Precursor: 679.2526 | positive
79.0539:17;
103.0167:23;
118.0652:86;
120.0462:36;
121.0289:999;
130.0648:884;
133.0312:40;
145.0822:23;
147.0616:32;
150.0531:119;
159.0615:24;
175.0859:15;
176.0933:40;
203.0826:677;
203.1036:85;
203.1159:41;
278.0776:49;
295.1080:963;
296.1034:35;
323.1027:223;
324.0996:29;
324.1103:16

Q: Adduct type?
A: [2M+H]+
Q: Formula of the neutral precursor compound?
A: C18H17N3O4
Q: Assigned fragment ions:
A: 323.1027 C18H15N2O4+; 295.1080 C17H15N2O3+; 203.0826 C11H11N2O2+; 150.0531 C8H8NO2+; 130.0648 C9H8N+; 121.0289 C7H5O2+; 120.0462 C7H6NO+; 118.0652 C8H8N+
Q: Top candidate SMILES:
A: c12ccccc1CC(C(N)=O)N2C(=O)COc1ccc(C(N)=O)cc1
Q: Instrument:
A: Bruker timsTOF Pro 2
Q: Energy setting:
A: 60 eV
Q: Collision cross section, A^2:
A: 246.1
